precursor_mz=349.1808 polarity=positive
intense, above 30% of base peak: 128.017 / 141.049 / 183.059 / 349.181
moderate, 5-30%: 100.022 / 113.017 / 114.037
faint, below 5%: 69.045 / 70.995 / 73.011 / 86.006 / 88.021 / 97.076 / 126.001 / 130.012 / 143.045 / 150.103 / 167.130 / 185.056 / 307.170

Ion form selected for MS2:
[M+H]+
Formula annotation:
C16H24N6OS
Key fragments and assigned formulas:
183.059 C8H11N2OS+; 141.049 C6H9N2S+; 113.017 C4H5N2S+
Proposed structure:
CCc1nc2n(n1)CC(NCc1csc(N(CC)C(C)=O)n1)CC2
Instrument:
Bruker timsTOF Pro 2
Which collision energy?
20/40/60 eV combined
Collision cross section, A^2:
174.0
